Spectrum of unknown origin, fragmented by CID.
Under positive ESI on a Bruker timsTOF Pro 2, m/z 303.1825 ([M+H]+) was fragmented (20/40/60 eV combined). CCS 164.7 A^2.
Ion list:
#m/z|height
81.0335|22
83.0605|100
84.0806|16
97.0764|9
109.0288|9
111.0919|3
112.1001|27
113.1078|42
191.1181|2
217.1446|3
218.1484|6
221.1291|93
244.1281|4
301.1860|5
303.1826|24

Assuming [M+H]+, what neutral mass results? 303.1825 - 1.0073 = 302.1752 Da.
10 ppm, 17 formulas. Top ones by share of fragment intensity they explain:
C16H22N4O2 +3.1 ppm, 96%
C11H23ClN8 +6.0 ppm, 88%
C9H19FN10O +8.2 ppm, 95%
Selected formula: C16H22N4O2 (error +3.1 ppm, RDBE 8).
Explained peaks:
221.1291 C12H17N2O2+, loss of C4H6N2
113.1078 C6H13N2+, loss of C10H10N2O2
112.1001 C6H12N2+, loss of C10H11N2O2
109.0288 C6H5O2+, loss of C10H18N4
84.0806 C5H10N+, loss of C11H13N3O2
83.0605 C4H7N2+, loss of C12H16N2O2
81.0335 C5H5O+, loss of C11H18N4O
Fragments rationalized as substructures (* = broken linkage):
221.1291 *C1CN(C(=O)Cc2ccoc2)CCN1CC
113.1078 *C1CN(*)CCN1CC
112.1001 *C1CN(*)CCN1CC
109.0288 *C(=O)Cc1ccoc1
These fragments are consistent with 1-[4-ethyl-3-(1-methyl-1H-imidazol-2-yl)piperazin-1-yl]-2-(furan-3-yl)ethan-1-one, C16H22N4O2 (CCN1CCN(C(=O)Cc2ccoc2)CC1c1nccn1C).
